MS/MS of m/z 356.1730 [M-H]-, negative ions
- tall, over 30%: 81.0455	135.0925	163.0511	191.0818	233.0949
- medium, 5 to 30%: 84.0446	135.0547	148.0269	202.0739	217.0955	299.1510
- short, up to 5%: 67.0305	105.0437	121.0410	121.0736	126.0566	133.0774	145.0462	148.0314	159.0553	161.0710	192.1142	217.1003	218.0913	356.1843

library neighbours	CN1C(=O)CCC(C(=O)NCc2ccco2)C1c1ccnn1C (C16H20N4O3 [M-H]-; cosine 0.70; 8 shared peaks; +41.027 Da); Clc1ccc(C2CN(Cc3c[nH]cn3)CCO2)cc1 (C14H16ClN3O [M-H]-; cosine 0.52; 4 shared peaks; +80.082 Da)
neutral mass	357.1801
formula	C18H23N5O3
fragments	299.1510 C16H19N4O2-, 233.0949 C12H13N2O3-, 191.0818 C10H11N2O2-, 163.0511 C8H7N2O2-, 135.0925 C8H11N2-, 135.0547 C7H7N2O-, 84.0446 C4H6NO-, 81.0455 C4H5N2-
smiles	COc1cccc(CNC(=O)C2CCC(=O)N(C)C2c2ccnn2C)n1
instrument	Bruker timsTOF Pro 2
collision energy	40 eV
ccs	189.6
